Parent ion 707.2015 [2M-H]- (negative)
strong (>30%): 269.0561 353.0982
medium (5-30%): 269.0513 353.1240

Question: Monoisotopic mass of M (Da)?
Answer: 354.1052
Question: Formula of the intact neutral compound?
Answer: C14H13F3N6O2
Question: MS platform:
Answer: Bruker timsTOF Pro 2
Question: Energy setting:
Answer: stepped 20/40/60 eV
Question: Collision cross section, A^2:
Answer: 245.2
